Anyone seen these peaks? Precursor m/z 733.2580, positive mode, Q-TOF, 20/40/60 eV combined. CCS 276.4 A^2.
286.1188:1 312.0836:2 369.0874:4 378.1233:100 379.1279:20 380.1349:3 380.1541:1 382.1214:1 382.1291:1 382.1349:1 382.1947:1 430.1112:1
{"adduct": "[2M+Na]+", "formula": "C19H18FN3O3", "smiles": "c1cc(NC(=O)CCc2ncc(-c3ccc(F)cc3)o2)cn(CC)c1=O"}
